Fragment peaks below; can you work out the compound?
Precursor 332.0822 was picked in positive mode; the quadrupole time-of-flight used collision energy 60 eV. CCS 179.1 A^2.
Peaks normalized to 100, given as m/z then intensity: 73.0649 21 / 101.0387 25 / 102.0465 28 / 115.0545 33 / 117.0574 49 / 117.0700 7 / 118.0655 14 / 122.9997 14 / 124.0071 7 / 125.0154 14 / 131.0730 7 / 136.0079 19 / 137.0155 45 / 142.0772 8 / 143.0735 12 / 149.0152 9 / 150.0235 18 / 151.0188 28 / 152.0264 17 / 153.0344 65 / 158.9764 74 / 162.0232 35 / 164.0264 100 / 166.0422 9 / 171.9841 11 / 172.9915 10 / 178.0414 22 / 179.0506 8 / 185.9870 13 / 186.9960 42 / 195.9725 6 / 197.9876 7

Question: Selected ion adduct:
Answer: [M+H]+
Question: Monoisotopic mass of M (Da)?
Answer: 331.0742
Question: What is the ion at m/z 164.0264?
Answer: C9H7ClN+
Question: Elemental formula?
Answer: C15H19Cl2NO3
Question: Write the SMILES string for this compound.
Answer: CC(C)(CO)C(=O)N1CCOC(c2ccc(Cl)c(Cl)c2)C1
